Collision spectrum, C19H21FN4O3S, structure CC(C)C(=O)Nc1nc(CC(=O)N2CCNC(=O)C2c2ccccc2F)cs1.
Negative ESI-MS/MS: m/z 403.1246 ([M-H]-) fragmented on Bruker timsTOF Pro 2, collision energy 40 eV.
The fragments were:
111.0565 (66), 137.9894 (11), 138.9973 (8), 181.0315 (24), 183.0609 (13), 209.0395 (100), 360.1175 (7)
CCS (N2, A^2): 197.8
